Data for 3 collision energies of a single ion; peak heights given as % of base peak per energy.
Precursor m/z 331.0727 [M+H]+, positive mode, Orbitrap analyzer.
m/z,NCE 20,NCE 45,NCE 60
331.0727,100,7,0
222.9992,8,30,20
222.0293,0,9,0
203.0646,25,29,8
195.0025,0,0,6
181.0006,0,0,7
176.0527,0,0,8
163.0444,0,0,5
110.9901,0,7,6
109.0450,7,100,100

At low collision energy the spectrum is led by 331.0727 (C17H16FN2S2+); at high energy, 109.0450 (C7H6F+) takes over.
FRAGMENTS	109.0450 C7H6F+
FORMULA	C17H15FN2S2
SMILES	Cc1nc(SCc2ccc(F)cc2)c2c3c(sc2n1)CCC3
